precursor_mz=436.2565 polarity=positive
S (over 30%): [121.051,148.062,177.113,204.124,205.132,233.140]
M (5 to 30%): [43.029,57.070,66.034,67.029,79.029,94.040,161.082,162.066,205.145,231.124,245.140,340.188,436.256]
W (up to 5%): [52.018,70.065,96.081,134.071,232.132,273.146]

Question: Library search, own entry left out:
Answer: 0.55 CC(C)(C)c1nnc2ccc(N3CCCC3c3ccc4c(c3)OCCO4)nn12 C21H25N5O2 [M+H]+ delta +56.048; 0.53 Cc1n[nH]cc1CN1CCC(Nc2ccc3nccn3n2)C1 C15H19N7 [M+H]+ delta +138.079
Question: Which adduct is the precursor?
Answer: [M+H]+
Question: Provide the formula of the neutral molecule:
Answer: C22H29N9O
Question: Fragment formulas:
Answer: 233.140 C12H17N4O+; 231.124 C12H15N4O+; 205.132 C10H15N5+; 204.124 C10H14N5+; 177.113 C9H13N4+; 148.062 C6H6N5+; 121.051 C5H5N4+; 57.070 C4H9+
Question: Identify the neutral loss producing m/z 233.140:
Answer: C10H13N5
Question: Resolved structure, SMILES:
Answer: C1CCN(c2ccc(C(=O)N(C)C3CN(c4ccc5nnc(C(C)(C)C)n5n4)C3)nn2)C1
Question: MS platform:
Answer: Orbitrap ID-X, MSn scans merged into one pseudo-MS2
Question: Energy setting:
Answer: merged NCE 20/30/40/60
